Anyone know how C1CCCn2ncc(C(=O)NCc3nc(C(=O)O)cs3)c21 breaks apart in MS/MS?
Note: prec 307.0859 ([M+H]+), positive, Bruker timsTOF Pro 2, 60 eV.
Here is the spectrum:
mz_array <- c(149.0714, 121.0768, 121.0400, 108.0323, 106.0529, 94.0657, 81.0455, 80.0502, 77.0389)
intensity_array <- c(100, 7, 35, 8, 3, 11, 3, 3, 3)
ion <- c("C8H9N2O+", "C7H9N2+", "C6H5N2O+", "C5H4N2O+", "C6H6N2+", NA, "C4H5N2+", NA, NA)
CCS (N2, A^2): 171.6
